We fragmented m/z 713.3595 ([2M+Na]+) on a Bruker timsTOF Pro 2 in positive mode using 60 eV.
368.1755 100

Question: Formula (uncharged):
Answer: C19H24FN3O2
Question: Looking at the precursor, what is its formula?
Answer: C38H48F2N6NaO4+
Question: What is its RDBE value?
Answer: 9
